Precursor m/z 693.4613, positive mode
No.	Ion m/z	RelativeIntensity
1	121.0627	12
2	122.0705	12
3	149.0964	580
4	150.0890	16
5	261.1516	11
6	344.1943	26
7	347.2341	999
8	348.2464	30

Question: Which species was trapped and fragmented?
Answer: [2M+H]+
Question: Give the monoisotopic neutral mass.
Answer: 346.2256
Question: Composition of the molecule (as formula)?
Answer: C20H30N2O3
Question: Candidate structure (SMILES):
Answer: COc1ccccc1C(C)(C)C(=O)N1CCN(C2CCCC2O)CC1
Question: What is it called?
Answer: 1-[4-(2-hydroxycyclopentyl)piperazin-1-yl]-2-(2-methoxyphenyl)-2-methylpropan-1-one
Question: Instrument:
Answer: Bruker timsTOF Pro 2
Question: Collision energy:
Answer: stepped 20/40/60 eV
Question: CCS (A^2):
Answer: 269.6
